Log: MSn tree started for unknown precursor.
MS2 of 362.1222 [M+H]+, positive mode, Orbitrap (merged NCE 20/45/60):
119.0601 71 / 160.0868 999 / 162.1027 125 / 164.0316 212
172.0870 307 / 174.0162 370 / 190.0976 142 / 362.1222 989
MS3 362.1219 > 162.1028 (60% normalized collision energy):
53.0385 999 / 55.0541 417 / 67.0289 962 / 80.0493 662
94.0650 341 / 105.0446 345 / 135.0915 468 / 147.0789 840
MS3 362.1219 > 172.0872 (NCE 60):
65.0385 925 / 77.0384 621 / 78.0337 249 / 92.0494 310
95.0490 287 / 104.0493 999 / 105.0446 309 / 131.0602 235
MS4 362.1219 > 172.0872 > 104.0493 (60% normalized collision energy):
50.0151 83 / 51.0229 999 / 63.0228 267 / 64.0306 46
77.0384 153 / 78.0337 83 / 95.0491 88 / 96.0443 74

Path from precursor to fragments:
C17H15F3N5O+ -(C8H3F3N2O)-> C9H12N3+
C17H15F3N5O+ -(C7H5F3N2O)-> C10H10N3+
{"formula": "C17H14F3N5O", "smiles": "Cc1cc2ncc3c(n2n1)CCN(C(=O)c1ccc(C(F)(F)F)nc1)C3"}
